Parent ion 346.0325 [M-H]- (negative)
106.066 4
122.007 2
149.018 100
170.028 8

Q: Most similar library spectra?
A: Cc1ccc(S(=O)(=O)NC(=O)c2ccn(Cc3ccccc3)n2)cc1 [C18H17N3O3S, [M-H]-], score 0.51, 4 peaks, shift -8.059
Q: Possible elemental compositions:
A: C15H13N3O3S2 (-0.2 ppm), C10H16F2NO6PS (-1.8 ppm), C9H14N7O2PS2 (+2.8 ppm); 60 CHNOPSFCl formulas within 5 ppm
Q: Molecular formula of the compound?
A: C15H13N3O3S2
Q: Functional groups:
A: sulfonamide, urea, benzene ring, thiazole
Q: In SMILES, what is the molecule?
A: Cc1ccc(S(=O)(=O)NC(=O)Nc2nc3ccccc3s2)cc1
Q: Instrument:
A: Orbitrap ID-X
Q: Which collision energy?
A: NCE 60%
